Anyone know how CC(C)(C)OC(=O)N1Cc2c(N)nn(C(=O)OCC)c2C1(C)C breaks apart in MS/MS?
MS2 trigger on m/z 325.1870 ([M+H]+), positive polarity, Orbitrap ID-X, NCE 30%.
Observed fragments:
intense, 30-100%:
124.0868	197.1031	241.0930	269.1243
moderate, 5-30%:
58.0651	96.0554	136.0867	153.1134	181.1447	225.1346
faint, 0-5%:
151.0978	152.1182
